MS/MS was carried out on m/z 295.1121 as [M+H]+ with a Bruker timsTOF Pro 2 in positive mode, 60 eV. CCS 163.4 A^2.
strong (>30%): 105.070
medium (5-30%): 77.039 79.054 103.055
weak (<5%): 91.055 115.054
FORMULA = C14H18N2O3S
SMILES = COCCS(=O)Cc1noc(Cc2ccccc2C)n1
